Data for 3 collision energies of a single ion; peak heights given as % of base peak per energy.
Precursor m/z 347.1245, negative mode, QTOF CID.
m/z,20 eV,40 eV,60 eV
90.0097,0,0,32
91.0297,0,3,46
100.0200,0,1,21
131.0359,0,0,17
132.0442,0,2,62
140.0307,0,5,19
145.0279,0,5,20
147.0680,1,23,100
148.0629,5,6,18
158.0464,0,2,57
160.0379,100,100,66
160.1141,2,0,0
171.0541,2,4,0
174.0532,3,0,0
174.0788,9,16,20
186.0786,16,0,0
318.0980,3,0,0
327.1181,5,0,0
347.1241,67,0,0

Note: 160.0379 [C7H5F3N-] is the top peak at low CE, replaced by 147.0680 [C7H7N4-] once the energy is high.
- What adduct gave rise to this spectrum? [M-H]-
- For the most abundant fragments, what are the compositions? 186.0786 C9H8N5-; 174.0788 C8H8N5-; 160.0379 C7H5F3N-; 158.0464 C7H4N5-; 148.0629 C6H6N5-; 147.0680 C7H7N4-; 145.0279 C7H4F3-; 140.0307 C7H4F2N-
- Predicted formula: C16H15F3N6
- Predicted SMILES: Cn1ncc2c(NC3CN(c4ccc(C(F)(F)F)cc4)C3)ncnc21
- Identify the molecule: N-{1-methyl-1H-pyrazolo[3,4-d]pyrimidin-4-yl}-1-[4-(trifluoromethyl)phenyl]azetidin-3-amine
